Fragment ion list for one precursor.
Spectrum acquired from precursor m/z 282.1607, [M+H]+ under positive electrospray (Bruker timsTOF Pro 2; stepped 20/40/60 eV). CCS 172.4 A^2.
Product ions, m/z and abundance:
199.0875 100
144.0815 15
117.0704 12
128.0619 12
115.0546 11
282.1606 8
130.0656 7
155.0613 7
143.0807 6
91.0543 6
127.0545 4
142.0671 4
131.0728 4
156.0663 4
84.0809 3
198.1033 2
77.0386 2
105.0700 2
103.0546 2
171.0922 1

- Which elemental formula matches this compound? C17H19N3O
- Connectivity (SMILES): c1(C(=O)N2CC3(CC3)C2)cc(-c2ccc(C)cc2C)[nH]n1
- What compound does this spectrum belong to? 5-[5-(2,4-dimethylphenyl)-1H-pyrazole-3-carbonyl]-5-azaspiro[2.3]hexane
